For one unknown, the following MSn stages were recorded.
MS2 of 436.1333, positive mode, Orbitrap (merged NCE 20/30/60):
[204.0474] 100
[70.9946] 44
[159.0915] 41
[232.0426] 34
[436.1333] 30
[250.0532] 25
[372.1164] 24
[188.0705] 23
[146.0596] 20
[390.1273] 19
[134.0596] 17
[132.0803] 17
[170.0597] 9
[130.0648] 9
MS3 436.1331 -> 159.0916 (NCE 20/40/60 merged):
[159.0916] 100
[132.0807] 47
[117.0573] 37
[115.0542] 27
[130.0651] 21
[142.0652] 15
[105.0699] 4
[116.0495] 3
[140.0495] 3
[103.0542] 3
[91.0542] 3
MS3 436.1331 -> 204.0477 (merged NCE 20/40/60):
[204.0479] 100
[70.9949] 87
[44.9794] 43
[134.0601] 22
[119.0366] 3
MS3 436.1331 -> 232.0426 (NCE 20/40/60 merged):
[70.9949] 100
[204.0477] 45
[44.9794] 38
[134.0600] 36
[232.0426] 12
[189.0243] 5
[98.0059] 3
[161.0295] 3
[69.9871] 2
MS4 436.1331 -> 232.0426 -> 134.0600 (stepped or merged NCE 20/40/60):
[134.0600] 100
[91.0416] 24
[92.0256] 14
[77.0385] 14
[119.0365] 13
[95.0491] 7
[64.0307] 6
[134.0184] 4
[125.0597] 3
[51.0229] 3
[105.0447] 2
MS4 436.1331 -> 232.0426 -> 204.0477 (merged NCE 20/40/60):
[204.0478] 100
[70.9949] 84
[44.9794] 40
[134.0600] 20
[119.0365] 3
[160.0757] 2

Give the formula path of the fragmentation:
C23H22N3O4S+ -(C13H11NO4S)-> C10H11N2+
C23H22N3O4S+ -(C12H12N2O3)-> C11H10NOS+
C23H22N3O4S+ -(C11H12N2O2)-> C12H10NO2S+ -(CO)-> C11H10NOS+
Q: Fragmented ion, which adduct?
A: [M+H]+
Q: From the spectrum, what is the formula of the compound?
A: C23H21N3O4S
Q: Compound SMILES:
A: COc1cccc(-c2nc(CC(=O)NC(Cc3c[nH]c4ccccc34)C(=O)O)cs2)c1
